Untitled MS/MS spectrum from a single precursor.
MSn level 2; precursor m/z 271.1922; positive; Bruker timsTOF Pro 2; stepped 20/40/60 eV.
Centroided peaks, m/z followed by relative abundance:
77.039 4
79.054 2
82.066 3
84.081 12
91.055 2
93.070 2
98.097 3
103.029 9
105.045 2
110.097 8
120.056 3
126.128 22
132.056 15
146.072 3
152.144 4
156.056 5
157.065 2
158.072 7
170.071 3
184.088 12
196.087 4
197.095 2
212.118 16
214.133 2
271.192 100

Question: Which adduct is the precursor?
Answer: [M+H]+
Question: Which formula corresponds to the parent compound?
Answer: C16H22N4
Question: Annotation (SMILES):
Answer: CC(C)N1C2CCC1CN(c1ccc(C#N)cn1)CC2
